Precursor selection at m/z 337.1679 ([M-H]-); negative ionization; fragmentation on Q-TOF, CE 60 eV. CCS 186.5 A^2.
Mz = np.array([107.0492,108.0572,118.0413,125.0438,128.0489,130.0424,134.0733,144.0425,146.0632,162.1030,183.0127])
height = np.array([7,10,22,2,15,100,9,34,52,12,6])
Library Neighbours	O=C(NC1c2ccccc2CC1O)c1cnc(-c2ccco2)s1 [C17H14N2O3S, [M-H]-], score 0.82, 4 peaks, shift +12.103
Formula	C19H22N4O2
Fragments	144.0425 C7H4N4-, 130.0424 C7H4N3-, 118.0413 C6H4N3-
Smiles	O=C(Nc1cccnc1N1CCCC1)NC1c2ccccc2CC1O
